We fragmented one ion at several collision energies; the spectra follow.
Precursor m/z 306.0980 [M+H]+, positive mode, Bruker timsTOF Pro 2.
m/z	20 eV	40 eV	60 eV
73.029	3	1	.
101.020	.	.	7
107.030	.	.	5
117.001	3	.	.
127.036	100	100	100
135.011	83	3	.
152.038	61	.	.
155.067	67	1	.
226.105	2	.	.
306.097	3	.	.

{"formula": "C13H17F2NO3S", "smiles": "CCC(NC(=O)CCS(C)(=O)=O)c1cc(F)ccc1F", "name": "N-[1-(2,5-difluorophenyl)propyl]-3-methanesulfonylpropanamide"}
